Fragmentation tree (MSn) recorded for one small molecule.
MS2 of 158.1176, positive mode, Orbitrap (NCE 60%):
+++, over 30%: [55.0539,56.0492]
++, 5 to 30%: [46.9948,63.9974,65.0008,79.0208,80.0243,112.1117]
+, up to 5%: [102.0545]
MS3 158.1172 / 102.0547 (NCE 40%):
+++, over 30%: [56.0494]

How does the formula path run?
C8H16NO2+, minus C4H8 gives C4H8NO2+
Precursor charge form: [M+H]+. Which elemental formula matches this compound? C8H15NO2. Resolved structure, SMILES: CC1CCC(C)N1CC(=O)O. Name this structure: 2-(2,5-dimethylpyrrolidin-1-yl)acetic acid.
